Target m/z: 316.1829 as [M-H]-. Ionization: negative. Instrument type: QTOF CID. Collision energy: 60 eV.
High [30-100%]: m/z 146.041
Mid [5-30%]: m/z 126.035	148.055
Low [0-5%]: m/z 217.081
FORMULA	C18H24FN3O
SMILES	C1CN(C(C)C)CCC1NC(=O)Cc1c[nH]c2cc(F)ccc12
